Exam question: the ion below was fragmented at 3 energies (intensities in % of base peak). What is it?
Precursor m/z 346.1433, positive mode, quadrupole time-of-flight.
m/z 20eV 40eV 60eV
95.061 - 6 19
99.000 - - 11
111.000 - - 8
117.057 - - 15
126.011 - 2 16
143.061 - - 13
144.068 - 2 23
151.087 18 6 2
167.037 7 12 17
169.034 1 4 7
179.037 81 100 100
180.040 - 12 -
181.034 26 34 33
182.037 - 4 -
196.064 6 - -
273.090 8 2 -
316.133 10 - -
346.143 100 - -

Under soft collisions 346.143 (C17H21ClN5O+) leads; under hard collisions 179.037 (C9H8ClN2+) leads.
Adduct	[M+H]+
Fragments	316.133 C16H19ClN5+; 179.037 C9H8ClN2+; 167.037 C8H8ClN2+; 151.087 C8H11N2O+; 144.068 C9H8N2+; 143.061 C9H7N2+; 117.057 C8H7N+; 95.061 C5H7N2+
Formula	C17H20ClN5O
Smiles	Cn1nccc1C1OCCC1NCc1nc2ccc(Cl)cc2n1C
Name	(2S,3S)-N-[(6-chloro-1-methyl-1H-1,3-benzodiazol-2-yl)methyl]-2-(1-methyl-1H-pyrazol-5-yl)oxolan-3-amine
